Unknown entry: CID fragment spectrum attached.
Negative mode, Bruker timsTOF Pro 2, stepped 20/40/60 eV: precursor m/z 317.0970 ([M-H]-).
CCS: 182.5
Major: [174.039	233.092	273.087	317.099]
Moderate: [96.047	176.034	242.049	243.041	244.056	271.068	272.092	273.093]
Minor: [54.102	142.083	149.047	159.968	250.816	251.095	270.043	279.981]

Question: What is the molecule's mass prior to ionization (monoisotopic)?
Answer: 318.1038
Question: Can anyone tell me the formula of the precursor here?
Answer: C16H17N2O3S-
Question: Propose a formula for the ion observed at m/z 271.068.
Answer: C15H13NO2S-
Question: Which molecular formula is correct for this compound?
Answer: C16H18N2O3S
Question: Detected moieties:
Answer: amide, methoxy, benzene ring, thiophene
Question: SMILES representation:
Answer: c1(C(=O)NCCC(=O)NCc2cccc(OC)c2)cccs1
